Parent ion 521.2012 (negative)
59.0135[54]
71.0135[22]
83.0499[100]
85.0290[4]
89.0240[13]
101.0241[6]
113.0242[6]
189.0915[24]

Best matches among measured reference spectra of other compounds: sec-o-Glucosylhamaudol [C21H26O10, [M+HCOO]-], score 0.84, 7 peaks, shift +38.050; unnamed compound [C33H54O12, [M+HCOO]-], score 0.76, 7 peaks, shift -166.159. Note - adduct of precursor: [M+HCOO]-. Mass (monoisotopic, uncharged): 476.2046. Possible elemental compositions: C23H31F3O7 (+1.7 ppm), C25H32O9 (-3.4 ppm), C22H32F3N2O4P (-4.6 ppm); 124 CHNOPSFCl formulas within 5 ppm. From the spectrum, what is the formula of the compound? C25H32O9. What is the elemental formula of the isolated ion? C26H33O11-. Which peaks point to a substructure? 113.0242 = hexuronic-acid or hexose ring fragment; 59.0135 = acetate or sugar cross-ring ion. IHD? 10. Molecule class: Phenylpropanoids and polyketides > Diarylheptanoids > Linear diarylheptanoids. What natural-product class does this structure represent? Shikimates and Phenylpropanoids / Diarylheptanoids / Linear diarylheptanoids. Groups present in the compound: ketone; phenol; alcohol; glycoside; benzene ring. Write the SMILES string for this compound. O=C(CCc1ccc(O)cc1)CC(CCc1ccc(O)cc1)OC1OC(CO)C(O)C(O)C1O. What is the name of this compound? 1,7-bis(4-hydroxyphenyl)-5-[(2R,3R,4S,5S,6R)-3,4,5-trihydroxy-6-(hydroxymethyl)oxan-2-yl]oxyheptan-3-one. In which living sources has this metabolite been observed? Betula platyphylla, Betula pendula and others. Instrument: Orbitrap ID-X. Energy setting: NCE 60.
